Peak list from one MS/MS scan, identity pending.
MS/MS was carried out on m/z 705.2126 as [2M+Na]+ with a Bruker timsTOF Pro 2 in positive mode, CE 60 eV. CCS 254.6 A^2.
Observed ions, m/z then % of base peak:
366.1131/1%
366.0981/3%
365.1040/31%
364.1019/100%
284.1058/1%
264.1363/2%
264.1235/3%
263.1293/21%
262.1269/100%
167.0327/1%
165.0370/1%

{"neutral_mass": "341.1119", "precursor_ion": "C32H46N2NaO6S4+", "fragments": "364.1019 C16H23NNaO3S2+", "formula": "C16H23NO3S2", "rdbe": "6", "smiles": "CS(=O)(=O)CC1CCCCN1C(=O)c1csc2c1CCCC2", "name": "2-(methanesulfonylmethyl)-1-(4,5,6,7-tetrahydro-1-benzothiophene-3-carbonyl)piperidine"}
